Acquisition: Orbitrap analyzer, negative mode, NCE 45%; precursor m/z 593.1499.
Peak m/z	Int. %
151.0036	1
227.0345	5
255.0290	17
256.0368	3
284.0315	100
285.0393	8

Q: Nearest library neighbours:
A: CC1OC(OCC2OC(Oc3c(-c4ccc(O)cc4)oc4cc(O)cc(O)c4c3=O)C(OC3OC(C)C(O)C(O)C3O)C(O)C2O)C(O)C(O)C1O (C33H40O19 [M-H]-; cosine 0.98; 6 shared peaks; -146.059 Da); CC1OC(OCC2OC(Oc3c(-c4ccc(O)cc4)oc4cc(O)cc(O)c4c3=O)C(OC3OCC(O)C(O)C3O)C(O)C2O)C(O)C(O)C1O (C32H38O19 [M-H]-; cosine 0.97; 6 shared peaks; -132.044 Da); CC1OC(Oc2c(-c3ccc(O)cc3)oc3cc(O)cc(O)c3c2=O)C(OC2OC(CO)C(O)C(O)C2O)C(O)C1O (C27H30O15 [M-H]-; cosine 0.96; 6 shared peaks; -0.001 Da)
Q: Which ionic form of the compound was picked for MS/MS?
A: [M-H]-
Q: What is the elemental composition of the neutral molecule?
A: C27H30O15
Q: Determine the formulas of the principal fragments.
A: 285.0393 C15H9O6-, 284.0315 C15H8O6-, 256.0368 C14H8O5-, 255.0290 C14H7O5-
Q: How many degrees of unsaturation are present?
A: 13
Q: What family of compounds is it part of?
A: Flavonoid glycosides
Q: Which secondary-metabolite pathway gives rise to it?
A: Shikimates and Phenylpropanoids > Flavonoids > Flavonols
Q: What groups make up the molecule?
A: phenol; alcohol; glycoside; benzene ring
Q: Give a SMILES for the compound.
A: CC1OC(OC2C(Oc3c(-c4ccc(O)cc4)oc4cc(O)cc(O)c4c3=O)OC(CO)C(O)C2O)C(O)C(O)C1O
Q: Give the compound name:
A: kaempferol 3-neohesperidoside
Q: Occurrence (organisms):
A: Ginkgo biloba, Clitoria ternatea, Allium ursinum, Mallotus metcalfianus and others
